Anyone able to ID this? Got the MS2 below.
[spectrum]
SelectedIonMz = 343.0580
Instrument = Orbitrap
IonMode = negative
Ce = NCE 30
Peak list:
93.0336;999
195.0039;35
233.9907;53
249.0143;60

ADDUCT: [M-H]-
FORMULA: C17H16N2O2S2
SMILES: CSc1ccc2nc(NC(=O)CCOc3ccccc3)sc2c1
